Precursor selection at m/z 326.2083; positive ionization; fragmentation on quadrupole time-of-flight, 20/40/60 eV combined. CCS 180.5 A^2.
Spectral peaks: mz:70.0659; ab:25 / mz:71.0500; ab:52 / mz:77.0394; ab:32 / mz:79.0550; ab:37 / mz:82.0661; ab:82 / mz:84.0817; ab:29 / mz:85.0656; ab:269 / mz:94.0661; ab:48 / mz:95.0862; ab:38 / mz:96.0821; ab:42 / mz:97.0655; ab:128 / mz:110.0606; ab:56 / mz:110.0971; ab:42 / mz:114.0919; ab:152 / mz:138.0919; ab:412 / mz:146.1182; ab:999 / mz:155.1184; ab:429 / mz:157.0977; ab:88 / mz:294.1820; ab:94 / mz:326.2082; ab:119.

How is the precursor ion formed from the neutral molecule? [M+H]+. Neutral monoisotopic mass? 325.2002. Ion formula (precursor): C16H28N3O4+. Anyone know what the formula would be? C16H27N3O4. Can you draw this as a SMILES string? COCC(NC(=O)NC1CCC(=O)NC12CCC2)C1CCCO1. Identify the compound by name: 1-[2-methoxy-1-(oxolan-2-yl)ethyl]-3-{6-oxo-5-azaspiro[3.5]nonan-9-yl}urea.
